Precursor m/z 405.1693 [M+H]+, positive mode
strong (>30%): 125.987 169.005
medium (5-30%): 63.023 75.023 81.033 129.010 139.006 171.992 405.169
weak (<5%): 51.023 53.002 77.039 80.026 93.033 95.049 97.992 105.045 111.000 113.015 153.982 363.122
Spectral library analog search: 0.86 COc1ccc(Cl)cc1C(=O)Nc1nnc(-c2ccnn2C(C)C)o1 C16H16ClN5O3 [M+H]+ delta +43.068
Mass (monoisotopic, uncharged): 404.1615
Which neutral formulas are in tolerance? C20H25ClN4O3 (+1.2 ppm), C15H30FO9P (+2.2 ppm), C17H32Cl2F2N2S (-2.7 ppm), C14H26ClN8O2P (+3.8 ppm), C14H25F4N4O3P (+4.9 ppm); 72 CHNOPSFCl formulas within 5 ppm
Based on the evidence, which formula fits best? C20H25ClN4O3
RDBE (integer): 10
Structural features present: amide, methoxy, benzene ring, piperazine, pyrimidine, aryl chloride
Q: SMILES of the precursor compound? CCCOc1cc(N2CCN(C(=O)c3cc(Cl)ccc3OC)CC2)nc(C)n1
Instrument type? Orbitrap ID-X, MSn scans merged into one pseudo-MS2
Which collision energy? NCE 20/40/45/60 merged
